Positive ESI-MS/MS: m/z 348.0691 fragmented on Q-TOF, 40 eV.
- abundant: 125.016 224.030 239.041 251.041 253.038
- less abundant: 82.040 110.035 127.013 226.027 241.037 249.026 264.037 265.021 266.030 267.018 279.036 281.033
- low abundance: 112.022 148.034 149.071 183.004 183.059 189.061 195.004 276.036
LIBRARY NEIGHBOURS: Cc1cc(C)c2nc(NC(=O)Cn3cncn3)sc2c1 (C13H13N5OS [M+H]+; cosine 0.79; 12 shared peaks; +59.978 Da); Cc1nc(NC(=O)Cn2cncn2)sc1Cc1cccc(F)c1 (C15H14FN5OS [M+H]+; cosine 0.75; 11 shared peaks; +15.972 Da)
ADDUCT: [M+H]+
FORMULA: C15H14ClN5OS
FRAGMENTS: 279.036 C13H12ClN2OS+, 265.021 C12H10ClN2OS+, 251.041 C12H12ClN2S+, 249.026 C12H10ClN2S+, 239.041 C11H12ClN2S+, 224.030 C11H11ClNS+, 125.016 C7H6Cl+, 110.035 C4H4N3O+
NAME: N-{5-[(2-chlorophenyl)methyl]-4-methyl-1,3-thiazol-2-yl}-2-(1H-1,2,4-triazol-1-yl)acetamide
SMILES: Cc1nc(NC(=O)Cn2cncn2)sc1Cc1ccccc1Cl
